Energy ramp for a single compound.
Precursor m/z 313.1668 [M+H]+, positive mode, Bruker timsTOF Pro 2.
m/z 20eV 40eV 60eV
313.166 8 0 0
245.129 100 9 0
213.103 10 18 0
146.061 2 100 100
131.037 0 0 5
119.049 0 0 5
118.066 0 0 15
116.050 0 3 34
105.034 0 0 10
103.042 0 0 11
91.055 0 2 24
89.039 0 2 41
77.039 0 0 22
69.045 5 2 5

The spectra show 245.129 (C14H17N2O2+) as the strongest signal at low energy, with 146.061 (C9H8NO+) taking its place at high energy.
fragments	245.129 C14H17N2O2+, 213.103 C13H13N2O+, 146.061 C9H8NO+, 118.066 C8H8N+, 116.050 C8H6N+, 103.042 C7H5N+, 91.055 C7H7+, 89.039 C7H5+
formula	C17H20N4O2
smiles	COc1cc(CN2CC(OC)CC2c2ncc[nH]2)ccc1C#N
name	4-{[(4R)-2-(1H-imidazol-2-yl)-4-methoxypyrrolidin-1-yl]methyl}-2-methoxybenzonitrile
